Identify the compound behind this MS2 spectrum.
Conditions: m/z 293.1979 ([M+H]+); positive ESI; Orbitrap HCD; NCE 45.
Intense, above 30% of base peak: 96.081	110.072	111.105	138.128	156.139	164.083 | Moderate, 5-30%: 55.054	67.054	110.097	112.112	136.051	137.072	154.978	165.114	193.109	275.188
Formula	C15H24N4O2
Smiles	Cn1cc(N2CCC(N3CCC(O)C(C)(C)C3)C2=O)cn1
